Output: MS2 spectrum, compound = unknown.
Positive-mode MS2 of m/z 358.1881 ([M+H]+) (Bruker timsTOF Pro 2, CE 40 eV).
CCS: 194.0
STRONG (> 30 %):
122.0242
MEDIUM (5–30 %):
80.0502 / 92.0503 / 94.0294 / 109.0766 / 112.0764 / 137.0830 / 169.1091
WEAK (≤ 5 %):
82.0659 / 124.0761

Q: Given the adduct [M+H]+, what is the neutral mass? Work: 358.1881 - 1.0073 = 357.1808 Da.
At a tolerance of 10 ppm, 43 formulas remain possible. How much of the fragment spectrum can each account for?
C15H24FN5O4 -1.1 ppm, 100%
C18H23N5O3 +2.1 ppm, 100%
C16H28N3O4P -2.6 ppm, 100%
C17H28ClN3O3 -3.1 ppm, 100%
Fragment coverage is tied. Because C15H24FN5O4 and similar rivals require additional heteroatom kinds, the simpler C18H23N5O3 is chosen (+2.1 ppm; RDBE 10).
The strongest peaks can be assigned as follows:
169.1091 C7H13N4O+, loss of C11H11NO2
137.0830 C6H9N4+, loss of C12H15NO3
122.0242 C6H4NO2+, loss of C12H20N4O
112.0764 C6H10NO+, loss of C12H14N4O2
94.0294 C5H4NO+, loss of C13H20N4O2
92.0503 C6H6N+, loss of C12H18N4O3
80.0502 C5H6N+, loss of C13H18N4O3
Solution: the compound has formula C18H23N5O3 and SMILES COC1CN(C(=O)c2ccc(OC3CCCC3)nc2)CC1c1c[nH]nn1.
